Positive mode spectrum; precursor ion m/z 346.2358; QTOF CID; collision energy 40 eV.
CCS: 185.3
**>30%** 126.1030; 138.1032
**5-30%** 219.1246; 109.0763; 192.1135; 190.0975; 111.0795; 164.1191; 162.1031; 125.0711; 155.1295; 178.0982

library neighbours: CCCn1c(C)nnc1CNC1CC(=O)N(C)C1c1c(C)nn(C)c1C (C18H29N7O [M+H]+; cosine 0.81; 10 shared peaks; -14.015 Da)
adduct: [M+H]+
neutral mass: 345.2277
formula: C17H27N7O
precursor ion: C17H28N7O+
fragments: 219.1246 C11H15N4O+, 192.1135 C10H14N3O+, 138.1032 C7H12N3+, 126.1030 C6H12N3+, 109.0763 C6H9N2+
smiles: Cc1c(C2C(NCc3nnc(C(C)C)n3C)CC(=O)N2C)cnn1C
